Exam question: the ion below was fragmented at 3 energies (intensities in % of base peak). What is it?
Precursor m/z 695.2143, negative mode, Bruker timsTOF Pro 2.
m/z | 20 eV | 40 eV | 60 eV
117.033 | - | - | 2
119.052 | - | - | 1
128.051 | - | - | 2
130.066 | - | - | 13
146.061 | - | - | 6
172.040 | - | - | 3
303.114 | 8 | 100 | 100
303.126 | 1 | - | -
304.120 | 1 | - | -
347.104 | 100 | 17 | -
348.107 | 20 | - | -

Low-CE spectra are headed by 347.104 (C20H15N2O4-); high-CE spectra are headed by 303.114 (C19H15N2O2-).
What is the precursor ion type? [2M-H]-
Assign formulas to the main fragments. 347.104 C20H15N2O4-, 303.114 C19H15N2O2-, 130.066 C9H8N-
What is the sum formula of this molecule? C20H16N2O4
Structure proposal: c1ccc2oc(C(=O)O)c(CNC(=O)Cc3c[nH]c4ccccc34)c2c1
Name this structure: 3-{[2-(1H-indol-3-yl)acetamido]methyl}-1-benzofuran-2-carboxylic acid
